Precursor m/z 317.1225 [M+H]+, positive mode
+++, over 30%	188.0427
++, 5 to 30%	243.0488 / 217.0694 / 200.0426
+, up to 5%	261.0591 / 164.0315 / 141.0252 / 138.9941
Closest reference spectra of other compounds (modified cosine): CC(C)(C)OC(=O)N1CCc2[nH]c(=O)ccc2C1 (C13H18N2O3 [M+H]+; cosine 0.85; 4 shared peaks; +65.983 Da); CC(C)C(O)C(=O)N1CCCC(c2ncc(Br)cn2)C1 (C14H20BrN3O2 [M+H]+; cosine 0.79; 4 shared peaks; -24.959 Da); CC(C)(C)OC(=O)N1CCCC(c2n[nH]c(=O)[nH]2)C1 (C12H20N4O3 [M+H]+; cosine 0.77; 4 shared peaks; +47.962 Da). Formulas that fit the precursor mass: C13H15F3N4O2 (+1.6 ppm), C11H12N10O2 (+2.4 ppm), C10H17ClN8O2 (-3.4 ppm), C15H24O3S2 (-4.6 ppm); 25 CHNOPSFCl formulas within 5 ppm. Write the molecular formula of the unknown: C13H15F3N4O2. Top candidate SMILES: c1c(C(F)(F)F)ccn2c(CNC(=O)OC(C)(C)C)nnc12. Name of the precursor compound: tert-butyl n-{[7-(trifluoromethyl)-[1,2,4]triazolo[4,3-a]pyridin-3-yl]methyl}carbamate. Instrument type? Orbitrap ID-X. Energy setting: NCE 60.
